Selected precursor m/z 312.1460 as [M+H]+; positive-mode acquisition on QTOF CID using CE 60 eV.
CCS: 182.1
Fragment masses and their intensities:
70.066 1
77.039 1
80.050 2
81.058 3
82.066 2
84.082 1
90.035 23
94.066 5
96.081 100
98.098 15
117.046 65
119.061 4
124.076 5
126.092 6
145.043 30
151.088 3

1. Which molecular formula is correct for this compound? C16H17N5O2
2. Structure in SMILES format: c1nc2cc(-c3nc(C4CN5CCCC5CO4)no3)ccc2[nH]1
3. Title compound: 5-{3-[(3R,8aS)-hexahydro-1H-pyrrolo[2,1-c][1,4]oxazin-3-yl]-1,2,4-oxadiazol-5-yl}-1H-1,3-benzodiazole
